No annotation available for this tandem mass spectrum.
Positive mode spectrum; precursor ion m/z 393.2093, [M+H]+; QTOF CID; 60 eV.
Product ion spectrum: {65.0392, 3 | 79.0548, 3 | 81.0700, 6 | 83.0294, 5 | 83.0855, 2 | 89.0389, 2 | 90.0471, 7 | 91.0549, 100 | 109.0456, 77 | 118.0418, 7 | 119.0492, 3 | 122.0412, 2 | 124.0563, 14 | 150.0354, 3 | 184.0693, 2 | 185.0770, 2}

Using [M+H]+, the arithmetic 393.2093 - 1.0073 gives 392.2020 Da for M.
Elemental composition C23H25FN4O (+2.0 ppm, RDBE 13), picked from 74 formulas within 10 ppm.
Assigned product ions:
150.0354 C8H5FNO+, loss of C15H21N3
124.0563 C7H7FN+, loss of C16H19N3O
109.0456 C7H6F+, loss of C16H20N4O; fluorobenzyl
81.0700 C6H9+, loss of C17H17FN4O
79.0548 C6H7+, loss of C17H19FN4O
Fragment-to-structure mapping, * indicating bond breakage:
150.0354 *C(=O)N(*)Cc1ccc(F)cc1
124.0563 *N(*)Cc1ccc(F)cc1
109.0456 *Cc1ccc(F)cc1
81.0700 *C1CCCCC1
Everything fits O=C(c1ccc(Cn2cncn2)cc1)N(Cc1ccc(F)cc1)C1CCCCC1, a C23H25FN4O molecule.
